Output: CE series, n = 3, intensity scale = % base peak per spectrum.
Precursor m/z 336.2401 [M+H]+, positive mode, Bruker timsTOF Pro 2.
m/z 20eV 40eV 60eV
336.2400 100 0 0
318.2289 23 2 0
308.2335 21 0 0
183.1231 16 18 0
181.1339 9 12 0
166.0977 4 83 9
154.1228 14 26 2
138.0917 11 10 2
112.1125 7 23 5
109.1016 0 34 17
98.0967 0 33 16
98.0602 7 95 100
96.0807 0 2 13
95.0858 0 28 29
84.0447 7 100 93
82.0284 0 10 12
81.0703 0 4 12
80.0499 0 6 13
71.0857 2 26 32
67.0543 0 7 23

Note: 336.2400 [C17H30N5O2+] is the top peak at low CE, replaced by 98.0602 [C5H8NO+] once the energy is high.
Question: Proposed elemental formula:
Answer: C17H29N5O2
Question: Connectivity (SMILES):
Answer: CC(C)CCn1cc(C(=O)NC2CCC(=O)NC2C(C)(C)C)nn1
Question: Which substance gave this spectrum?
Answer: N-[(2S,3R)-2-tert-butyl-6-oxopiperidin-3-yl]-1-(3-methylbutyl)-1H-1,2,3-triazole-4-carboxamide
